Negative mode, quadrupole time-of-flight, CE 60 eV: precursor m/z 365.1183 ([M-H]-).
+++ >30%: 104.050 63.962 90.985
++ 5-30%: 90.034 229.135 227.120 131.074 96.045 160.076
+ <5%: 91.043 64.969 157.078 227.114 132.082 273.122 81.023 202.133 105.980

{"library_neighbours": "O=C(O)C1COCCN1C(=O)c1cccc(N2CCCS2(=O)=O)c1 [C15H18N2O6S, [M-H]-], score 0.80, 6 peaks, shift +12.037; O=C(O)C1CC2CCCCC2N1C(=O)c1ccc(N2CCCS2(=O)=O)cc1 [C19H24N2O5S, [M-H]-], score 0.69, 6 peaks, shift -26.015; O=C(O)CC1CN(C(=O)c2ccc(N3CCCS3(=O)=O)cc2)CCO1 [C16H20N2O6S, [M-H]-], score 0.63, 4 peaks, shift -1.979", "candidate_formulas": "C10H22N8O3S2 (-0.1 ppm), C12H25F2O8P (+0.2 ppm), C17H22N2O5S (+1.7 ppm), C12H20F2N6O3S (-8.2 ppm), C15H21F3N2O3S (+8.4 ppm); 113 CHNOPSFCl formulas within 10 ppm", "formula": "C17H22N2O5S", "fragments": "104.050 C7H6N-, 90.985 C2H3O2S-, 63.962 O2S-", "groups": "carboxylic acid, amide, aniline nitrogen, sulfonamide, benzene ring", "smiles": "C1CCN(c2cccc(C(=O)NC3(C(=O)O)CCCCC3)c2)S1(=O)=O"}
